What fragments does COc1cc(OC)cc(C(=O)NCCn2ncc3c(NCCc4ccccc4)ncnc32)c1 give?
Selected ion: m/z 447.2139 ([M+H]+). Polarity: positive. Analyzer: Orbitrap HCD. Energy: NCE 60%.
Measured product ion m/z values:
79.0540 ; intensité 4 "C6H7+"
83.0600 ; intensité 2
103.0540 ; intensité 2 "C8H7+"
105.0697 ; intensité 100 "C8H9+"
122.0361 ; intensité 7 "C7H6O2+"
136.0616 ; intensité 6 "C5H6N5+"
137.0596 ; intensité 7 "C8H9O2+"
155.0701 ; intensité 13
165.0546 ; intensité 28 "C9H9O3+"
208.0970 ; intensité 15 "C11H14NO3+"
240.1246 ; intensité 26 "C13H14N5+"
